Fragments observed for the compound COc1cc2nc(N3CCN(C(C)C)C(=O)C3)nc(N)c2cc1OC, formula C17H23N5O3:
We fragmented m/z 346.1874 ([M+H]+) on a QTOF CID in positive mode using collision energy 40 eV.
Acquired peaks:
217.1084  54 [C11H13N4O+]
221.1043  63 [C10H13N4O2+]
231.0887  209 [C11H11N4O2+]
232.0961  165
233.1043  999 [C11H13N4O2+]
235.1195  61 [C11H15N4O2+]
245.1044  309 [C12H13N4O2+]
246.1112  183
247.1199  664 [C12H15N4O2+]
259.1200  135 [C13H15N4O2+]
261.1241  822
262.1388  74
Ion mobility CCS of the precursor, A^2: 189.8
